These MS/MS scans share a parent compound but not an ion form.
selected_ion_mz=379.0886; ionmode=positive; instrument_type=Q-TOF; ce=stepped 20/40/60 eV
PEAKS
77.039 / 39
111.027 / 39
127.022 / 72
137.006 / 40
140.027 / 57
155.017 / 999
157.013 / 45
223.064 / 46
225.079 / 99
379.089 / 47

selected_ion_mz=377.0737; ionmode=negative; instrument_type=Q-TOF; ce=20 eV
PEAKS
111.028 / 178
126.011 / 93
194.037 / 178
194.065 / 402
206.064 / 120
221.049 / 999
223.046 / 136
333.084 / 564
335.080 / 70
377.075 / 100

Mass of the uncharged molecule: 378.0813 from 379.0886 as [M+H]+; 378.0810 from 377.0737 as [M-H]-.
1. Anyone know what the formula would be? C18H19ClN2O3S
2. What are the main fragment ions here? from the [M+H]+ precursor, 225.079 C11H14ClN2O+, 223.064 C11H12ClN2O+, 155.017 C7H7O2S+, 140.027 C7H7ClN+, 127.022 C6H7OS+
3. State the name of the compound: 4-({[1-(2-chlorophenyl)-2-oxopyrrolidin-3-yl](methyl)amino}methyl)-5-methylthiophene-2-carboxylic acid
4. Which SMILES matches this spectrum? Cc1sc(C(=O)O)cc1CN(C)C1CCN(c2ccccc2Cl)C1=O
